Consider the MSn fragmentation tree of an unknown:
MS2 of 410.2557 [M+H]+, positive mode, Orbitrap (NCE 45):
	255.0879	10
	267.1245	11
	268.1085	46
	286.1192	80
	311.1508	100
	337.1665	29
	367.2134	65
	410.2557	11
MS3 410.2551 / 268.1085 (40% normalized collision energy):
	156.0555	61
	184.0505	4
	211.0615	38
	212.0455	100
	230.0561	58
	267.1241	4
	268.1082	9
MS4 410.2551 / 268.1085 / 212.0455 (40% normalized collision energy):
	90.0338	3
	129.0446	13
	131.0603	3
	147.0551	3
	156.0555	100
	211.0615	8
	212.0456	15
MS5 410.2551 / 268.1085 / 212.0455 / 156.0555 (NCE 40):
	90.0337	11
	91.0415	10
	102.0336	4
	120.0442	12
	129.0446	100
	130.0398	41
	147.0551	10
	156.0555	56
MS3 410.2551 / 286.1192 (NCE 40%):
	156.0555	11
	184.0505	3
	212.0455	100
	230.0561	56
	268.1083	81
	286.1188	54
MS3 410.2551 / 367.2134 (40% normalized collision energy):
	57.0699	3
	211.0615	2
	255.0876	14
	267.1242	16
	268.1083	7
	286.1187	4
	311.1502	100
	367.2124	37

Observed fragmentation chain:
C23H32N5O2+, minus C8H18N2 gives C15H14N3O2+, minus C4H8 gives C11H6N3O2+, minus C2O2 gives C9H6N3+
C23H32N5O2+, minus C5H18NO2 gives C18H14N4+
C23H32N5O2+, minus C2H5N gives C21H27N4O2+
1. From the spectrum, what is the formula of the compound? C23H31N5O2
2. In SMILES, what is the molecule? CC(C)CN1CCN(C(=O)c2cc3c(=O)n(CC(C)C)c4ccccc4n3n2)CC1
3. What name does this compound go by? 5-(2-METHYLPROPYL)-2-[4-(2-METHYLPROPYL)PIPERAZINE-1-CARBONYL]-4H,5H-PYRAZOLO[1,5-A]QUINOXALIN-4-ONE
